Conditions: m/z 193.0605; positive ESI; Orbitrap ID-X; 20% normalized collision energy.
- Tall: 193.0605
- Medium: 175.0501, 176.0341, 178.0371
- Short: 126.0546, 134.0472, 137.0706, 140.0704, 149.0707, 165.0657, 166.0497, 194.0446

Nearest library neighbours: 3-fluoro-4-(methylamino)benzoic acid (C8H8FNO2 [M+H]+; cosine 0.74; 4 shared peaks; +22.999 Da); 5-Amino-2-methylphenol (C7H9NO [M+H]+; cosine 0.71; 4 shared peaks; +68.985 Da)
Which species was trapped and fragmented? [M+H]+
Suggest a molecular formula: C9H8N2O3
Composition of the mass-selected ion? C9H9N2O3+
Major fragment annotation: 178.0371 C8H6N2O3+, 176.0341 C9H6NO3+, 175.0501 C9H7N2O2+, 149.0707 C8H9N2O+
SMILES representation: COc1cccc2c(C(=O)O)cnn12
